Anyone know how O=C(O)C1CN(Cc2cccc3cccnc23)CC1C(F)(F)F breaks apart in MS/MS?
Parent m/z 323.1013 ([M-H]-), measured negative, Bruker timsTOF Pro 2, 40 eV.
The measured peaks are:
(110.037 6) = C6H6O2-
(142.066 70) = C10H8N-
(169.077 11) = C11H9N2-
(192.076 9)
(192.082 51) = C14H10N-
(204.069 45) = C14H8N2-
(206.082 7)
(211.080 12)
(212.092 10)
(217.077 33) = C15H9N2-
(218.109 3)
(219.092 100) = C15H11N2-
(220.089 9)
(222.060 4)
(239.096 4)
